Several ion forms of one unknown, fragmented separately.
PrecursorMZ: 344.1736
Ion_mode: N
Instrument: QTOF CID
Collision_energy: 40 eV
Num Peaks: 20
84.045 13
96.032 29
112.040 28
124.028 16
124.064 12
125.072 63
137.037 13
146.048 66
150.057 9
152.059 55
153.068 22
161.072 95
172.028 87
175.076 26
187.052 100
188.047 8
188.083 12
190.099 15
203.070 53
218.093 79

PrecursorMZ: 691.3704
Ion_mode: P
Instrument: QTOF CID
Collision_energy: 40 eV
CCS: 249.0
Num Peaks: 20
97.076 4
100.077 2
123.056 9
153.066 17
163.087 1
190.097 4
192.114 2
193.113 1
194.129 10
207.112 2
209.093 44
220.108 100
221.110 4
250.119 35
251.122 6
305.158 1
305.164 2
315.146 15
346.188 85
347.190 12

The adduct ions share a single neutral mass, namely 345.1809 from 344.1736 as [M-H]-, 345.1816 from 691.3704 as [2M+H]+.
formula: C17H23N5O3
fragments: from the [2M+H]+ precursor, 346.188 C17H24N5O3+, 250.119 C12H16N3O3+, 220.108 C11H14N3O2+, 209.093 C10H13N2O3+, 153.066 C7H9N2O2+
smiles: CCc1onc(C)c1NC(=O)C1CC(=O)N(C)C1c1cnn(C)c1C
